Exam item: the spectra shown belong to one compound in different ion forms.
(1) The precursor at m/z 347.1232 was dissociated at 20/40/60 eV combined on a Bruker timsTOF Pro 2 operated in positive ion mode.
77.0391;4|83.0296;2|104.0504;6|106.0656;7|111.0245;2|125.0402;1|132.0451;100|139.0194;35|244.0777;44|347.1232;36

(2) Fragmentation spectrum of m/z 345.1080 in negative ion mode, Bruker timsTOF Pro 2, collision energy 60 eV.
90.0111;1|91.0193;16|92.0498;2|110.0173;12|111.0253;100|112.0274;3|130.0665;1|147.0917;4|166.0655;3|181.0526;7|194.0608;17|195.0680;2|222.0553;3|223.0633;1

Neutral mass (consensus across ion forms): 346.1159 from 347.1232 as [M+H]+, 346.1153 from 345.1080 as [M-H]-
Question: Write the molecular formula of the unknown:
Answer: C18H19FN2O2S
Question: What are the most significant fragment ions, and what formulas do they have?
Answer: from the [M+H]+ precursor, 244.0777 C14H11FNO2+; 139.0194 C7H4FO2+; 106.0656 C7H8N+; 77.0391 C6H5+
Question: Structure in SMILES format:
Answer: O=C(Nc1ccccc1CN1CCSCC1)c1ccc(O)cc1F
